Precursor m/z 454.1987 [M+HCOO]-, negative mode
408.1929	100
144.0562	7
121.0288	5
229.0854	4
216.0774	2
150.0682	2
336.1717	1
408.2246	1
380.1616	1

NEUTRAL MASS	409.2002
FORMULA	C23H27N3O4
FRAGMENTS	408.1929 C23H26N3O4-; 144.0562 C8H6N3-
NEUTRAL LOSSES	CH2O2 (formic acid from the adduct) to 408.1929
GROUPS	ester; benzene ring; pyrimidine
SMILES	CCOC(=O)c1nc(NCCc2ccc(OCC)c(OCC)c2)c2ccccc2n1
INSTRUMENT	Orbitrap ID-X, MSn scans merged into one pseudo-MS2
COLLISION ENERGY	stepped or merged NCE 15/20/40/60
